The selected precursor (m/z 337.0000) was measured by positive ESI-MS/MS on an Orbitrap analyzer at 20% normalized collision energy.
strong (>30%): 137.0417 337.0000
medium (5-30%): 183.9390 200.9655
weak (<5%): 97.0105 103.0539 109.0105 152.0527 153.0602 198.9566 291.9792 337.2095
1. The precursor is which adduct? [M+H]+
2. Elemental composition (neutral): C14H13BrN2OS
3. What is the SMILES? O=C(NCC1(c2ccsc2)CC1)c1cncc(Br)c1
